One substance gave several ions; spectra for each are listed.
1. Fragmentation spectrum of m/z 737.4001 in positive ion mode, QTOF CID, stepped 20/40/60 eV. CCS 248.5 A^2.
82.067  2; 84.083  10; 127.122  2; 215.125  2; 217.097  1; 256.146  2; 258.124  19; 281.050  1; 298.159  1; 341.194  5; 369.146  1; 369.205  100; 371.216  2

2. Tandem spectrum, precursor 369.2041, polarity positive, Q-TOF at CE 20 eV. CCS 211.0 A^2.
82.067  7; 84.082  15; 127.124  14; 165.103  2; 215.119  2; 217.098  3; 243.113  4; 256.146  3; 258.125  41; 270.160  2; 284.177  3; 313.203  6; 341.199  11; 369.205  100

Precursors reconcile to 368.1964 from 737.4001 as [2M+H]+; 368.1968 from 369.2041 as [M+H]+.
{"formula": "C19H24N6O2", "fragments": "from the [2M+H]+ precursor, 369.205 C19H25N6O2+; 84.083 C5H10N+", "smiles": "Cc1c(C(=O)Nc2ccc3c(c2)CCCC(=O)N3)nnn1C1CCNCC1"}
